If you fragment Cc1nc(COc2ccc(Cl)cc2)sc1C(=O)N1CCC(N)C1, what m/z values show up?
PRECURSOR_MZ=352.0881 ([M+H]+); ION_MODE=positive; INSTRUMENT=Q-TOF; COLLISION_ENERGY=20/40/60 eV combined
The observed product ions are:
 Product m/z       I(rel)   assignment
======================================
      68.980            7
      69.988           10
     111.014           26      C5H5NS+
     112.023            6      C5H6NS+
     139.010           85
     194.038            5    C8H8N3OS+
     203.042            5
     224.086           14  C10H14N3OS+
     225.094           33
     238.009            6  C11H9ClNOS+
     266.004          100 C12H9ClNO2S+
     352.089           68 C16H19ClN3O2S+
